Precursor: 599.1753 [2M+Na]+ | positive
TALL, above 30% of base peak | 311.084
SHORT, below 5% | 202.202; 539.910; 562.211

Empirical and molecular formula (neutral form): C15H16N2O2S
Which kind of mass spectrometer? Bruker timsTOF Pro 2
Which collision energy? 20 eV
Collision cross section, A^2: 222.1
